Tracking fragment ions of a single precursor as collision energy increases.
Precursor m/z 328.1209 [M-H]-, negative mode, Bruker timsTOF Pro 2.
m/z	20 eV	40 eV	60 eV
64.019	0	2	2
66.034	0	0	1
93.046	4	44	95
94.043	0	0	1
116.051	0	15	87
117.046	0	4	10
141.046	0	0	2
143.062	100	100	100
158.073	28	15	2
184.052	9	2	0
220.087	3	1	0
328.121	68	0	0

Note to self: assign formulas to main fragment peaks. 158.073 C9H8N3-; 143.062 C9H7N2-; 93.046 C5H5N2-
Molecular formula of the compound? C19H15N5O
Give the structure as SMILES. Cc1c(C(=O)Nc2cnc3ccccc3c2)cnn1-c1ccccn1
Best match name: 5-methyl-1-(pyridin-2-yl)-N-(quinolin-3-yl)-1H-pyrazole-4-carboxamide
